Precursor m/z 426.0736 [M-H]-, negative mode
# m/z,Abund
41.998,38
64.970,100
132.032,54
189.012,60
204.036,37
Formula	C21H15F2N3O3S
Fragments	64.970 HO2S-
Groups	sulfonamide; benzene ring; aryl fluoride
Smiles	O=S(=O)(NCc1ccc(F)cc1)c1ccccc1-c1nc(-c2ccc(F)cc2)no1
Name	2-[3-(4-FLUOROPHENYL)-1,2,4-OXADIAZOL-5-YL]-N-[(4-FLUOROPHENYL)METHYL]BENZENE-1-SULFONAMIDE
Instrument	Orbitrap ID-X
Collision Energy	NCE 60
